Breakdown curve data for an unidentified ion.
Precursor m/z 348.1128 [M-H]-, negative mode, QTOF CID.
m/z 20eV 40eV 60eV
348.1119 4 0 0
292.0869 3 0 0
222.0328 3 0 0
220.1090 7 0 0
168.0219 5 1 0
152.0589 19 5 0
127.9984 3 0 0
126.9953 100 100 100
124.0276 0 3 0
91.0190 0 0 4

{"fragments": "126.9953 C6H4ClO-", "formula": "C17H20ClN3O3", "smiles": "CCc1onc(C)c1NC(=O)N1CCC(Oc2ccccc2Cl)C1"}
